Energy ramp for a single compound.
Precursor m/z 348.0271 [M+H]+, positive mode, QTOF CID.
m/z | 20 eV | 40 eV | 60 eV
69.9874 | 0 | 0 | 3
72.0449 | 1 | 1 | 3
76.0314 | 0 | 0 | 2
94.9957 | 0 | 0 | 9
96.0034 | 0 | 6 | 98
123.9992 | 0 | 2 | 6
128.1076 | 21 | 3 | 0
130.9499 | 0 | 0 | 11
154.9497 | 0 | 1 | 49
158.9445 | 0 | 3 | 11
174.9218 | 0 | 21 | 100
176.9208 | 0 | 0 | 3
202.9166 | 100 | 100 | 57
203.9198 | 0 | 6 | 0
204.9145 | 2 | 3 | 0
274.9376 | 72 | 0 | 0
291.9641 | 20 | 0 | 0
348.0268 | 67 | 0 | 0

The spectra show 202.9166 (C6H4BrOS+) as the strongest signal at low energy, with 174.9218 (C5H4BrS+) taking its place at high energy.
Q: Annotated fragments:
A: 291.9641 C9H11BrNO3S+, 274.9376 C9H8BrO3S+, 202.9166 C6H4BrOS+, 174.9218 C5H4BrS+, 154.9497 C6H4Br+, 128.1076 C7H14NO+, 96.0034 C5H4S+
Q: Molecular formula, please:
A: C13H18BrNO3S
Q: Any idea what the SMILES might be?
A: c1ccc(S(=O)(=O)CCC(=O)NC(C)CC)cc1Br
Q: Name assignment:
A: 3-(3-bromobenzenesulfonyl)-N-(butan-2-yl)propanamide
